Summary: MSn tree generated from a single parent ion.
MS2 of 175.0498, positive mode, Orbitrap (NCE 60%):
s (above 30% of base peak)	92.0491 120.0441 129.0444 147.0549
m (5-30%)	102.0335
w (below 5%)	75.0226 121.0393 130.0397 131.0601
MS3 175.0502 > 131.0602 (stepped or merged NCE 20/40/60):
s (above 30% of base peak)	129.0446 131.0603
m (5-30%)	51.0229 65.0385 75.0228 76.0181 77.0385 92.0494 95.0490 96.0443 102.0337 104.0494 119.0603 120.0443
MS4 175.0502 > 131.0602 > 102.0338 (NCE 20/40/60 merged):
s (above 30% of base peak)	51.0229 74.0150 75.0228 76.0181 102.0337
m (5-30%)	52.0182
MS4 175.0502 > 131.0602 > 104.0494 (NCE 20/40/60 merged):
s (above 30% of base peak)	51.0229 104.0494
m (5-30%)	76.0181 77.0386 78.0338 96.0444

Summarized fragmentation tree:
C9H7N2O2+ -(CO2)-> C8H7N2+ -(CH3N)-> C7H4N+
C9H7N2O2+ -(CO2)-> C8H7N2+ -(CHN)-> C7H6N+
1. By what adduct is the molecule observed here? [M+H]+
2. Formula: C9H6N2O2
3. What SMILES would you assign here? O=C(O)c1ccc2cccnc2n1
